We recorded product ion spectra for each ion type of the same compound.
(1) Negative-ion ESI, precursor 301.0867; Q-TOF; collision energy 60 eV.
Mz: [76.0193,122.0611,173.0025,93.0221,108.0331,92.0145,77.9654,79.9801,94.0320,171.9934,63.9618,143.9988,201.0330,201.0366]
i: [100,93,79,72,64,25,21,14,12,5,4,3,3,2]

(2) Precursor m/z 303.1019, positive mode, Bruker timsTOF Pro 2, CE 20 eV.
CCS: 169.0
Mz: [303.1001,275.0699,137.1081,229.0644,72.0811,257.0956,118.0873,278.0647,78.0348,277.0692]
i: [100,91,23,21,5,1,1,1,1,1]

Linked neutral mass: 302.0940 from 301.0867 as [M-H]-; 302.0946 from 303.1019 as [M+H]+
Which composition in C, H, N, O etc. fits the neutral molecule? C12H18N2O5S
For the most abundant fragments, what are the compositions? from the [M+H]+ precursor, 275.0699 C10H15N2O5S+, 229.0644 C9H13N2O3S+, 72.0811 C4H10N+
Give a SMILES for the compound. CCOc1ccc(S(=O)(=O)NC(C(=O)O)C(C)C)cn1
